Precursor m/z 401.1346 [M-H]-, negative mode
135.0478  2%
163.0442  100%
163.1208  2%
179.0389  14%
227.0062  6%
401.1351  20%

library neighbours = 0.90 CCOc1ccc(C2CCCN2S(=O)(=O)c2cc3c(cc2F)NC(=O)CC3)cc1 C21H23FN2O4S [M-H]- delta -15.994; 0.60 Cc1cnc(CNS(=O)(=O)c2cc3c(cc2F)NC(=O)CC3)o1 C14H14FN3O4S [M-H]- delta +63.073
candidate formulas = C12H25F2N6O3PS (+1.1 ppm), C21H23FN2O3S (+1.3 ppm), C18H21F3N2O5 (+4.0 ppm); 156 CHNOPSFCl formulas within 10 ppm
formula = C21H23FN2O3S
rdbe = 11
smiles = Cc1cccc(C2CCCN2S(=O)(=O)c2cc3c(cc2F)NC(=O)CC3)c1C
instrument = Bruker timsTOF Pro 2
collision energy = 40 eV
ccs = 194.5
